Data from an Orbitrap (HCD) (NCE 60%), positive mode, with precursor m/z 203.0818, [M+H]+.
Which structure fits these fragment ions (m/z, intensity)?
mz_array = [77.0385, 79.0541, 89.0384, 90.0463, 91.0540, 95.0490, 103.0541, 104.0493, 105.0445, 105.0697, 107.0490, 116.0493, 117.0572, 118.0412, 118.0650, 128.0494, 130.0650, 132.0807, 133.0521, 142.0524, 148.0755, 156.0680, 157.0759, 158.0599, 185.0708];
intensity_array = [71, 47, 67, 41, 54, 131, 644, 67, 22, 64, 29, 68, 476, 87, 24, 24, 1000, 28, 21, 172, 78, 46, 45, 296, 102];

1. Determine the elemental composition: C11H10N2O2
2. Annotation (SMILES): Cc1ccc(-n2ccnc2)c(C(=O)O)c1
